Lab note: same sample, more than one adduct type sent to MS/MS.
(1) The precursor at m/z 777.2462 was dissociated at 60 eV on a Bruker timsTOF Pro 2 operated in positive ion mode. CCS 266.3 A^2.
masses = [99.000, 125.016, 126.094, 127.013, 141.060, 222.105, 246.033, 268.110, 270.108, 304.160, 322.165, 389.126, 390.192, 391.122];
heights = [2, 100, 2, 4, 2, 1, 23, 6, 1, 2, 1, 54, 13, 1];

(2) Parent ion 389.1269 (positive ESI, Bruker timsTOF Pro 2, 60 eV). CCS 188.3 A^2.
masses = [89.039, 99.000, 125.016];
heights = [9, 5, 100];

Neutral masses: 388.1195 from 777.2462 as [2M+H]+; 388.1196 from 389.1269 as [M+H]+.
- Elemental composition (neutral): C20H21ClN2O4
- Major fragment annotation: from the [2M+H]+ precursor, 389.126 C20H22ClN2O4+, 125.016 C7H6Cl+
- Structure, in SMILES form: c1ccc(Cl)c(Cn2cc(C(=O)N3CC(C(=O)O)CCC3C)ccc2=O)c1
